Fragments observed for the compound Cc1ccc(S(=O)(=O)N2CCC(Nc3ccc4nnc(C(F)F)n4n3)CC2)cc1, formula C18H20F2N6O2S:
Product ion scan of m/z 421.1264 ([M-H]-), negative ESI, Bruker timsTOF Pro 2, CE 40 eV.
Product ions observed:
big peaks (over 30%): 155.017 / 169.033 / 210.059 / 421.128. mid-size peaks (5 to 30%): 149.026 / 184.044 / 238.091 / 267.118.
